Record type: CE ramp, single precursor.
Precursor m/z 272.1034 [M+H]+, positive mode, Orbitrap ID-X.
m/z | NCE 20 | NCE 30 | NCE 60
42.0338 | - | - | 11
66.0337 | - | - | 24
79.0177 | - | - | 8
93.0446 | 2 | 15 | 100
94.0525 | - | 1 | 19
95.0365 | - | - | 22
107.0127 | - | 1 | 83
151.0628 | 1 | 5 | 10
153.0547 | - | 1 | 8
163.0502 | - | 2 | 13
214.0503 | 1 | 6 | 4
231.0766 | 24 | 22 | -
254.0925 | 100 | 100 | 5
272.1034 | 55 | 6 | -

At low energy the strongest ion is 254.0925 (C14H12N3O2+), but at high energy 93.0446 (C5H5N2+) outgrows it.
fragments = 254.0925 C14H12N3O2+, 151.0628 C8H9NO2+, 107.0127 C6H3O2+, 95.0365 C5H5NO+, 94.0525 C5H6N2+, 93.0446 C5H5N2+
formula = C14H13N3O3
name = N-(2,3-dihydro-1,4-benzodioxin-6-yl)-2-methylpyrimidine-4-carboxamide
smiles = Cc1nccc(C(=O)Nc2ccc3c(c2)OCCO3)n1
